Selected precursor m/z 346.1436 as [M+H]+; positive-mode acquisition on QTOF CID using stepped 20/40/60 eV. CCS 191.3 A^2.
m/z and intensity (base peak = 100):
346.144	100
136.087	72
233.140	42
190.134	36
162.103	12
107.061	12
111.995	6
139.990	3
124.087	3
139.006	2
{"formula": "C17H20ClN5O", "groups": "amide; pyridine; piperidine; pyrimidine; aryl chloride", "smiles": "Cc1cc(N2CCC(NC(=O)c3ccc(Cl)cn3)CC2)nc(C)n1"}
